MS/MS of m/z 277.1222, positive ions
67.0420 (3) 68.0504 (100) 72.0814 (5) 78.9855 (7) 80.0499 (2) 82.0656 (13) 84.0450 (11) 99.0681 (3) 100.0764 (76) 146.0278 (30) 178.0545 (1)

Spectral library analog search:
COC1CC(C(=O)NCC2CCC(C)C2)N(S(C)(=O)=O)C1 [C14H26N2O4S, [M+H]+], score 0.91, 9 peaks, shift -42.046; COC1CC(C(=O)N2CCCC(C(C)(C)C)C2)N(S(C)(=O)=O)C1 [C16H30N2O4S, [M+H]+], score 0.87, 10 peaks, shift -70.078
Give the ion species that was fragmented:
[M+H]+
Formula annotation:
C11H20N2O4S
Label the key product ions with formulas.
146.0278 C5H8NO2S+; 100.0764 C5H10NO+; 99.0681 C5H9NO+; 84.0450 C4H6NO+; 82.0656 C5H8N+; 78.9855 CH3O2S+; 72.0814 C4H10N+; 68.0504 C4H6N+
Canonical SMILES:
COC1CC(C(=O)N2CCCC2)N(S(C)(=O)=O)C1
Instrument:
Bruker timsTOF Pro 2
Which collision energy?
60 eV
CCS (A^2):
156.1
